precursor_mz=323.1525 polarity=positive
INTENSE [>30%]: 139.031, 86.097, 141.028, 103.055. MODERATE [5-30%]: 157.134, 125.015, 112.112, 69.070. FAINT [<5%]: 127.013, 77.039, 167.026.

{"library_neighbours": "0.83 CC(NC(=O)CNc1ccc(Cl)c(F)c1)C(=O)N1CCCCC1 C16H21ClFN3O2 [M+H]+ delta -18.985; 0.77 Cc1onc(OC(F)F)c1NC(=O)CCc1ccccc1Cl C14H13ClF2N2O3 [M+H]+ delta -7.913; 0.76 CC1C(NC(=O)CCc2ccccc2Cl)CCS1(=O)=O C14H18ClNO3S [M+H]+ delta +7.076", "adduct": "[M+H]+", "formula": "C17H23ClN2O2", "fragments": "157.134 C8H17N2O+, 139.031 C8H8Cl+, 125.015 C7H6Cl+, 112.112 C7H14N+, 103.055 C8H7+, 86.097 C5H12N+, 77.039 C6H5+, 69.070 C5H9+", "smiles": "CC(NC(=O)CCc1ccccc1Cl)C(=O)NC1CCCC1", "instrument": "Bruker timsTOF Pro 2", "collision_energy": "40 eV", "ccs": "175.4"}
